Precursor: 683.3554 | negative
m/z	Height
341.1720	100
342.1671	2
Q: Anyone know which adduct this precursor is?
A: [2M-H]-
Q: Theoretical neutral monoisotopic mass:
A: 342.1804
Q: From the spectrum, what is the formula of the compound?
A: C17H22N6O2
Q: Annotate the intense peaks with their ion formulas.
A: 341.1720 C17H21N6O2-
Q: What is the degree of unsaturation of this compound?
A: 10
Q: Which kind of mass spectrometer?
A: Bruker timsTOF Pro 2
Q: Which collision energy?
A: 20 eV
Q: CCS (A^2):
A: 256.2
